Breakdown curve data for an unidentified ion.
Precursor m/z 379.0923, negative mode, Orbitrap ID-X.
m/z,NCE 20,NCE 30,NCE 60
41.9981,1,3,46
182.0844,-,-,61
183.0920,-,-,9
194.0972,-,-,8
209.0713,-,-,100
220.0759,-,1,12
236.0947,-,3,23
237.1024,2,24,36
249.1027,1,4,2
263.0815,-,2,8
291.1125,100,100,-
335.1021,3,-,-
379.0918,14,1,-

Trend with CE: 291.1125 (C18H15N2O2-) dominant early, 209.0713 (C13H9N2O-) dominant late.
Adduct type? [M-H]-. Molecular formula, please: C20H16N2O6. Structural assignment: O=C(O)C=CC(=O)Nc1ccc(-c2ccc(NC(=O)C=CC(=O)O)cc2)cc1.
